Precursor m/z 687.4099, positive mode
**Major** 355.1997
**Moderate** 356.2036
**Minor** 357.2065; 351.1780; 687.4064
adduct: [2M+Na]+
formula: C19H28N2O3
instrument: Bruker timsTOF Pro 2
collision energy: stepped 20/40/60 eV
ccs: 269.9
